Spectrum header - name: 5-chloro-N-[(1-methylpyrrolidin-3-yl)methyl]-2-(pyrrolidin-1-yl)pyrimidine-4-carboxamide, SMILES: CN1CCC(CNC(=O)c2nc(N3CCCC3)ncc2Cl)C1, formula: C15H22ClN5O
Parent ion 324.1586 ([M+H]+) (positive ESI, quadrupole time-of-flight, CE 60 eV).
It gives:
212.0593[0.24] (C9H11ClN3O+)
210.0428[0.05] (C9H9ClN3O+)
184.0641[0.20] (C8H11ClN3+)
182.0485[0.36] (C8H9ClN3+)
170.0123[0.42] (C6H5ClN3O+)
142.0174[1.00] (C5H5ClN3+)
141.1030[0.34] (C7H13N2O+)
140.0018[0.49] (C5H3ClN3+)
130.0174[0.06] (C4H5ClN3+)
128.0018[0.06] (C4H3ClN3+)
115.0066[0.08] (C4H4ClN2+)
112.9911[0.16] (C4H2ClN2+)
98.0972[0.13] (C6H12N+)
96.0817[0.33] (C6H10N+)
85.9797[0.06]
82.0660[0.04] (C5H8N+)
